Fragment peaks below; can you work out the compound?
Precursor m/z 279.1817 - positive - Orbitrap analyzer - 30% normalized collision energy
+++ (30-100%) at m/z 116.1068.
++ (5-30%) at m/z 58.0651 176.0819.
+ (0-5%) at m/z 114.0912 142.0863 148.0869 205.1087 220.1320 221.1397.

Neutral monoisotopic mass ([M+H]+): 279.1817 - 1.0073 = 278.1744 Da
At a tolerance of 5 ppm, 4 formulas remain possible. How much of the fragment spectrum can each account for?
C14H22N4O2 +0.5 ppm, 100%
C14H30OS2 +2.2 ppm, 6%
C11H23FN4O3 -3.6 ppm, 87%
C9H23ClN8 +3.6 ppm, 20%
Since C14H22N4O2 explains more fragment intensity than any rival, it was chosen (+0.5 ppm, RDBE 6).
Annotated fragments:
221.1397 C11H17N4O+, loss of C3H6O
176.0819 C9H10N3O+, loss of C5H13NO
116.1068 C6H14NO+, loss of C8H9N3O
58.0651 C3H8N+, loss of C11H15N3O2
Fragment-to-structure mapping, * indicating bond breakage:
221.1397 *N(CC)Cc1cc(-c2cnn(C)c2C)no1
176.0819 *Cc1cc(-c2cnn(C)c2C)no1
116.1068 *CN(CC)C(C)CO
58.0651 *CN(*)CC
Structure: CCN(Cc1cc(-c2cnn(C)c2C)no1)C(C)CO (C14H22N4O2).
